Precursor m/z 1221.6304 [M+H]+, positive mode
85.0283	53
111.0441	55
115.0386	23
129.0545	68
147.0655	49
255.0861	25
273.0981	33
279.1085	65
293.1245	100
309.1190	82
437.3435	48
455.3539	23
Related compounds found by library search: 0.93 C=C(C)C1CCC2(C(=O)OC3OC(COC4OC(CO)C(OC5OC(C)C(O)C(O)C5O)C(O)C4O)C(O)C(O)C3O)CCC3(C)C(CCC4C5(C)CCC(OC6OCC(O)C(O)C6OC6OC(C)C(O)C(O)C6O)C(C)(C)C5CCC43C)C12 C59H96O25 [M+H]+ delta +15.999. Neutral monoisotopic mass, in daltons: 1220.6190. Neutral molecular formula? C59H96O26. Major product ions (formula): 309.1190 C12H21O9+, 293.1245 C12H21O8+, 129.0545 C6H9O3+. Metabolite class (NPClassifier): Terpenoids > Triterpenoids. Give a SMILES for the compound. C=C(C)C1CCC2(C(=O)OC3OC(COC4OC(CO)C(OC5OC(C)C(O)C(O)C5O)C(O)C4O)C(O)C(O)C3O)CCC3(C)C(CCC4C5(C)CCC(OC6OCC(O)C(O)C6OC6OC(C)C(O)C(O)C6O)C(C)(CO)C5CCC43C)C12. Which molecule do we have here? Anemoside B4. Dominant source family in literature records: Ranunculaceae. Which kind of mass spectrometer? Orbitrap ID-X. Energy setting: NCE 15.
